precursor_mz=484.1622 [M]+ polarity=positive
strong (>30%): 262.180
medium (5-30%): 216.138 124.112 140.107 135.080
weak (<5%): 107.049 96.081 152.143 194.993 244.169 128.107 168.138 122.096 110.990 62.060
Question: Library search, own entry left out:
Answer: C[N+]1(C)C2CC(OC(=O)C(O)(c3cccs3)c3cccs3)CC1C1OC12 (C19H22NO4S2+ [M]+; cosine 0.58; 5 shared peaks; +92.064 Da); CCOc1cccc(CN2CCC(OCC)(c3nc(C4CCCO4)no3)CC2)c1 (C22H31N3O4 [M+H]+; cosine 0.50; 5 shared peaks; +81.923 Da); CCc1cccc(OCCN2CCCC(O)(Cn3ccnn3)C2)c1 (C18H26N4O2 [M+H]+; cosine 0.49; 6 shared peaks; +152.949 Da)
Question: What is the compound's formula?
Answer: C26H30NO4S2+
Question: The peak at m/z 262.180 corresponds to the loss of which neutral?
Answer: C10H6O2S2
Question: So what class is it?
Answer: Quinuclidines
Question: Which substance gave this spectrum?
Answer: Aclidinium
Question: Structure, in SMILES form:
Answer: c1ccsc1C(O)(C(=O)OC1C[N+]2(CCCOc3ccccc3)CCC1CC2)c1cccs1
Question: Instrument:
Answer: Orbitrap ID-X
Question: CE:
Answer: 45% (normalized)
